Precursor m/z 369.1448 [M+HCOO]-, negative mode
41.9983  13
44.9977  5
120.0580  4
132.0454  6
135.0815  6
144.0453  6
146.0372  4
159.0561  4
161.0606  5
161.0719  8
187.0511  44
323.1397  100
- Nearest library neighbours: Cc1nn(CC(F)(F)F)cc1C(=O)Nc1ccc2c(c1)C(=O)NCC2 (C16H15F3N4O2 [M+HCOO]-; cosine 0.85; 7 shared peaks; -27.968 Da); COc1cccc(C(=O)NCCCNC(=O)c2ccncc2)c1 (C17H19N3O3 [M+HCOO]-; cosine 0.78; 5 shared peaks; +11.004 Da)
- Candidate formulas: C14H21ClN6O (+0.2 ppm), C7H20F4N8S (-0.6 ppm), C19H20N2O3 (-2.5 ppm), C13H25ClN2O5 (+4.3 ppm); 22 CHNOPSFCl formulas within 5 ppm
- Suggest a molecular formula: C19H20N2O3
- Major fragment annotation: 323.1397 C19H19N2O3-; 187.0511 C10H7N2O2-; 41.9983 CNO-
- Marker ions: 41.9983 = cyanate
- Any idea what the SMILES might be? COc1cc(CC(=O)Nc2cccc3c2CCNC3=O)ccc1C
- Proper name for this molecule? 2-(3-methoxy-4-methylphenyl)-N-(1-oxo-1,2,3,4-tetrahydroisoquinolin-5-yl)acetamide
- MS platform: Orbitrap ID-X, MSn scans merged into one pseudo-MS2
- Collision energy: NCE 15/20/40/60 merged
